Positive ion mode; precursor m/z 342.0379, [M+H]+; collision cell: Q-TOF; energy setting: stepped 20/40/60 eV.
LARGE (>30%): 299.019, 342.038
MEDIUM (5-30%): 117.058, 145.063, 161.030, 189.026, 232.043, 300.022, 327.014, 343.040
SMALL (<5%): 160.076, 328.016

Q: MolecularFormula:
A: C16H11N3O2S2
Q: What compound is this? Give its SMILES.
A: COc1ccc(-c2cc3nc(-c4nccs4)[nH]c(=O)c3s2)cc1
Q: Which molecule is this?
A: 6-(4-methoxyphenyl)-2-(1,3-thiazol-2-yl)-3H,4H-thieno[3,2-d]pyrimidin-4-one
